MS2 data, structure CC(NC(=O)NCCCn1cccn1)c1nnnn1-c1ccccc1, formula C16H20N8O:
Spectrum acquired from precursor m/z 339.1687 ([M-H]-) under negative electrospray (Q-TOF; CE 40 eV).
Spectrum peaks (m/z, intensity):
strong [above 30% of base peak] at m/z 92.051.
medium [5-30%] at m/z 188.095, 118.047, 117.047.
Collision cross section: 181.1
